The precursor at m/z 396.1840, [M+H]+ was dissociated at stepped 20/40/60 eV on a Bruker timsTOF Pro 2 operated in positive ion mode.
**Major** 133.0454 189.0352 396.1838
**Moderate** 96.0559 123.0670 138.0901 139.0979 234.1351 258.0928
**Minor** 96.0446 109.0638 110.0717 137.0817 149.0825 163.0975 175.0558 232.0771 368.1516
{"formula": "C21H22FN5O2", "smiles": "c1(N)ccnc(CN(C)C2CCN(C(=O)c3ccc(-c4ccccc4F)o3)C2)n1", "name": "2-[({1-[5-(2-fluorophenyl)furan-2-carbonyl]pyrrolidin-3-yl}(methyl)amino)methyl]pyrimidin-4-amine"}
